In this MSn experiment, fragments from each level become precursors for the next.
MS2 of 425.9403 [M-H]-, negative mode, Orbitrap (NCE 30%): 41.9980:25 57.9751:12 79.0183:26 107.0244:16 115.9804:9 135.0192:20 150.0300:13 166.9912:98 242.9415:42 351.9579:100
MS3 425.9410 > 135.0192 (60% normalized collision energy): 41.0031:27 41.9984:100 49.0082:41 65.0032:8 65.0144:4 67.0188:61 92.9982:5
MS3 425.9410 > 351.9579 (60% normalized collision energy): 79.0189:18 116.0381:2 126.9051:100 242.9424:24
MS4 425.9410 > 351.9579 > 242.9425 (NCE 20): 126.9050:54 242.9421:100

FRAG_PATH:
C14H9IN3O3S- -(C8H6INOS)-> C6H3N2O2-
Which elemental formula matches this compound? C14H10IN3O3S
Output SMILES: o1c(SCC(=O)Nc2ccc(I)cc2)nnc1-c1ccco1
Identify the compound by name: 2-{[5-(2-furyl)-1,3,4-oxadiazol-2-yl]sulfanyl}-N-(4-iodophenyl)acetamide
